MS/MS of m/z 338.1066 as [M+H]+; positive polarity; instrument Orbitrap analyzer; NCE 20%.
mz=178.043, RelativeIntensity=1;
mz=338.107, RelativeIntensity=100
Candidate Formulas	C16H17ClFN3O2 (0.0 ppm), C17H15N5OS (-1.2 ppm), C12H15F4N5S (+2.7 ppm), C14H16FN5O2S (-4.6 ppm), C14H22ClFNO3P (-4.9 ppm); 34 CHNOPSFCl formulas within 5 ppm
Formula	C17H15N5OS
Precursor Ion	C17H16N5OS+
Smiles	c1ccc2oc(N3CCN(c4nc5cnccc5s4)CC3)nc2c1
